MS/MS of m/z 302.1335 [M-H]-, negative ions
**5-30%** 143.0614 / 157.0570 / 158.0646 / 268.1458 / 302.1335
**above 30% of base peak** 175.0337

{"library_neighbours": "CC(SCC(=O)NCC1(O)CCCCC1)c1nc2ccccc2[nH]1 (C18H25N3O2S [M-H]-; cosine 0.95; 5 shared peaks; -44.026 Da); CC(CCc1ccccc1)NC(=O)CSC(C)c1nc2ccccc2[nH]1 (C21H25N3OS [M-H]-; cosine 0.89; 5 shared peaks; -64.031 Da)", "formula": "C16H21N3OS", "fragments": "175.0337 C9H7N2S-, 158.0646 C7H12NOS-, 157.0570 C7H11NOS-, 143.0614 C9H7N2-", "rdbe": "8", "smiles": "CC(SCC(=O)NC1CCCC1)c1nc2ccccc2[nH]1", "name": "2-{[1-(1H-1,3-benzodiazol-2-yl)ethyl]sulfanyl}-N-cyclopentylacetamide", "instrument": "Bruker timsTOF Pro 2", "collision_energy": "20 eV", "ccs": "172.2"}
